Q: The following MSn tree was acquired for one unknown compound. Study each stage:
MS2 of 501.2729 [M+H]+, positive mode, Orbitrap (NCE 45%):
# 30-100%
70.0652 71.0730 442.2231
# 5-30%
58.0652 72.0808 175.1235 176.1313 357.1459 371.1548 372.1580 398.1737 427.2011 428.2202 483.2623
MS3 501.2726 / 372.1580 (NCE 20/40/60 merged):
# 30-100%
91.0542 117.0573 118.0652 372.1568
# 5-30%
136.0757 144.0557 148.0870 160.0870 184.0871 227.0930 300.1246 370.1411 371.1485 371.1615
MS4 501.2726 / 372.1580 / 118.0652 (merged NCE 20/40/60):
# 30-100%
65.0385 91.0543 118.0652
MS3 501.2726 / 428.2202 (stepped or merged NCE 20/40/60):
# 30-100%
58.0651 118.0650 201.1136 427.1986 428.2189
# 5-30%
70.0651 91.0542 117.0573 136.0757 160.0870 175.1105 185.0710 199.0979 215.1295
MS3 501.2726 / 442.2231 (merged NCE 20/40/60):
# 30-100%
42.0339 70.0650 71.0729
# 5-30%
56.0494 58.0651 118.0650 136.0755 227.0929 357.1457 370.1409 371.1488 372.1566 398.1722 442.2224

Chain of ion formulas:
C27H33N8O2+, minus C7H15NO gives C20H18N7O+, minus C12H10N6O gives C8H8N+
C27H33N8O2+, minus C3H7NO gives C24H26N7O+
{"formula": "C27H32N8O2", "class": "Organoheterocyclic compounds > Diazinanes > Piperazines", "smiles": "C=CCn1c(=O)c2cnc(Nc3ccc(N4CCN(C)CC4)cc3)nc2n1-c1cccc(C(C)(C)O)n1"}
